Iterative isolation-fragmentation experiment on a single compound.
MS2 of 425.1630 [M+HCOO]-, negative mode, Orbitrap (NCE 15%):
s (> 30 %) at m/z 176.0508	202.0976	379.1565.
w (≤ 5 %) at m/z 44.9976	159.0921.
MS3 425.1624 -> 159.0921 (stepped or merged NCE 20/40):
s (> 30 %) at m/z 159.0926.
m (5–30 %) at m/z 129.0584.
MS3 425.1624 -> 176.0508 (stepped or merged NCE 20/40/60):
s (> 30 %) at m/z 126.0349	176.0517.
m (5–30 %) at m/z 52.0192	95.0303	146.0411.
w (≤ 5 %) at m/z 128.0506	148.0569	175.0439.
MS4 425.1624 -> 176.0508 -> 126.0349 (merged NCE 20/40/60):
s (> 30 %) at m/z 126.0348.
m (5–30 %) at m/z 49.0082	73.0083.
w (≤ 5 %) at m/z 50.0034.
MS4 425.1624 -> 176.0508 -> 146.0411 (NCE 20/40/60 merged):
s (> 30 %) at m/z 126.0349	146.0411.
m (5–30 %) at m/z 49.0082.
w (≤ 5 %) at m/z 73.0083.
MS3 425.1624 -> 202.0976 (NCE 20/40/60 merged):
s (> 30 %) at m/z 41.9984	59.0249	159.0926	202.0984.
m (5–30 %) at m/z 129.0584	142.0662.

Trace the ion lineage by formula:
C22H22FN4O4- -(C12H11FN2O4)-> C10H11N2-
C22H22FN4O4- -(C11H10FNO3)-> C11H12N3O-
1. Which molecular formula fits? C21H21FN4O2
2. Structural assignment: O=C(NCCc1c[nH]c2ccccc12)NC1CC(=O)N(c2ccc(F)cc2)C1
